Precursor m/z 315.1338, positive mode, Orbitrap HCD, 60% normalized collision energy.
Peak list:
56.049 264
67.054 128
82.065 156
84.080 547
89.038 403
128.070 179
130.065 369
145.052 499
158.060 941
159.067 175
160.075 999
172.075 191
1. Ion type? [M+H]+
2. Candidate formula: C17H18N2O4
3. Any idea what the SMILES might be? Cn1c(C(=O)N2CCCC(C(=O)O)C2)cc(=O)c2ccccc21
